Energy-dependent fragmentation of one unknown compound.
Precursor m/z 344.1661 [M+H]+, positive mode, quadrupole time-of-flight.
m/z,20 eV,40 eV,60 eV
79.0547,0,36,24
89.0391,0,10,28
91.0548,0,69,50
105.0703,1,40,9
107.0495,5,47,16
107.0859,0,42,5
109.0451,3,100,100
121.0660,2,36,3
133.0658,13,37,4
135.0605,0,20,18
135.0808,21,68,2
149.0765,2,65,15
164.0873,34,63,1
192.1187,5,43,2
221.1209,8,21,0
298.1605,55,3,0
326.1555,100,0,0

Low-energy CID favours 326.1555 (C20H21FNO2+), whereas high-energy CID favours 109.0451 (C7H6F+).
Formula: C20H22FNO3
Smiles: CC(Oc1cccc(CO)c1)C(=O)N1CC(Cc2ccccc2F)C1
